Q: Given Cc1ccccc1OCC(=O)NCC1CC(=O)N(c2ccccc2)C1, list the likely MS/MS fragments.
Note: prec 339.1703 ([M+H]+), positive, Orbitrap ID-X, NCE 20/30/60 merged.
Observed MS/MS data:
# Tall (above 30% of base peak)
91.054 [C7H7+] / 339.170 [C20H23N2O3+]
# Medium (5-30%)
93.070 [C7H9+] / 121.065 [C8H9O+] / 138.055 [C7H8NO2+] / 160.076 [C10H10NO+] / 174.091 [C11H12NO+] / 321.160 [C20H21N2O2+]
